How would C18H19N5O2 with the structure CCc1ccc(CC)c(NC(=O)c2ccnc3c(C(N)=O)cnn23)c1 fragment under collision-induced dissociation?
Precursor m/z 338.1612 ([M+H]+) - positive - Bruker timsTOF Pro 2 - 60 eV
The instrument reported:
DOMINANT [above 30% of base peak]: 91.030 118.040 [C6H4N3+] 146.036 [C7H4N3O+]. INTERMEDIATE [5-30%]: 143.073 [C10H9N+] 196.075 249.080. MINOR [below 5%]: 66.033 79.031 92.052 106.067 108.056 119.038 142.068 158.097 [C11H12N+] 180.065 191.076 192.074 233.100.
CCS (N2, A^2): 290.5
